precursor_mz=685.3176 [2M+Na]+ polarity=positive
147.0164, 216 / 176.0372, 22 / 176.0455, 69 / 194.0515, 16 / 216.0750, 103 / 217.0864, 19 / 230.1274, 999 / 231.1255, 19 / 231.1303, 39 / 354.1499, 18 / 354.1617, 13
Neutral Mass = 331.1644
Formula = C16H21N5O3
Fragments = 230.1274 C11H17N3NaO+, 216.0750 C9H11N3NaO2+, 176.0455 C8H6N3O2+, 147.0164 C5H4N2NaO2+
Smiles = Cc1conc1NC(=O)N1CCC(Oc2cccnc2N(C)C)C1
Instrument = Bruker timsTOF Pro 2
Collision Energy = 60 eV
Ccs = 258.0
